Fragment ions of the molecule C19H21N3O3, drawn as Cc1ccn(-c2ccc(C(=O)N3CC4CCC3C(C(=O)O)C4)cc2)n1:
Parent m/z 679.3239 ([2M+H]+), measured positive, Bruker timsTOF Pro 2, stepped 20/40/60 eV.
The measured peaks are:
strong (>30%): 185.072 [C11H9N2O+] 340.167 [C19H22N3O3+]
weak (<5%): 138.092 [C8H12NO+] 294.161 [C18H20N3O+] 322.156 [C19H20N3O2+] 679.325
CCS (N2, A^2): 254.4
